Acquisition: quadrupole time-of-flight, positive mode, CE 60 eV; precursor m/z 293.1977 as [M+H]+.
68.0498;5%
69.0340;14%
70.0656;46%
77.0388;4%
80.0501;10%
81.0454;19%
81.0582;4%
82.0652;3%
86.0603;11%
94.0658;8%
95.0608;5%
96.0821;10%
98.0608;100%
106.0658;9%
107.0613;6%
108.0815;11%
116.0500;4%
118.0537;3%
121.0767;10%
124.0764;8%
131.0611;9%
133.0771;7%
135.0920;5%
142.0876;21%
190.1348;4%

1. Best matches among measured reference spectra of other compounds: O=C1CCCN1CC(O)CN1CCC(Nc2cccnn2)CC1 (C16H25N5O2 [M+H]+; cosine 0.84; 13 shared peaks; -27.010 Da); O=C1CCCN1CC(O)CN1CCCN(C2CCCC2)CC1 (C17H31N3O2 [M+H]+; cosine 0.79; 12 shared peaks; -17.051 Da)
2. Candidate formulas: C15H24N4O2 (+1.7 ppm), C12H25FN4O3 (-2.2 ppm), C13H29N2O3P (-4.0 ppm), C14H29ClN2O2 (-4.6 ppm), C10H25ClN8 (+4.6 ppm); 10 CHNOPSFCl formulas within 10 ppm
3. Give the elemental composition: C15H24N4O2
4. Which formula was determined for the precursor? C15H25N4O2+
5. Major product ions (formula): 142.0876 C7H12NO2+, 98.0608 C5H8NO+, 81.0454 C4H5N2+, 70.0656 C4H8N+, 69.0340 C4H5O+
6. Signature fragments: 70.0656 = pyrrolinium (proline/pyrrolidine immonium)
7. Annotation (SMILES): O=C1CCCN1CC(O)CN1CCCC(c2ccn[nH]2)C1
